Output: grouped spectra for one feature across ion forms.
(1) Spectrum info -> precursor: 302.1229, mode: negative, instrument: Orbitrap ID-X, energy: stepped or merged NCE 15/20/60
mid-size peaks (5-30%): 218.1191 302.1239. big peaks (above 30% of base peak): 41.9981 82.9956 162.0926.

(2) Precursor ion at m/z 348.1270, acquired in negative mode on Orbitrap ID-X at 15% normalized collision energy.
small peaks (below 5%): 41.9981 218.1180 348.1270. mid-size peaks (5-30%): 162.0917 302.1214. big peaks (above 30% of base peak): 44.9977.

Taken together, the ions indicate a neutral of 303.1302 from 302.1229 as [M-H]-; 303.1288 from 348.1270 as [M+HCOO]-.
1. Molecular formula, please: C17H21NO2S
2. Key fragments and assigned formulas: from the [M+HCOO]- precursor, 302.1214 C17H20NO2S-; 162.0917 C10H12NO-
3. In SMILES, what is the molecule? CCC(C(=O)NCCC(O)c1cccs1)c1ccccc1
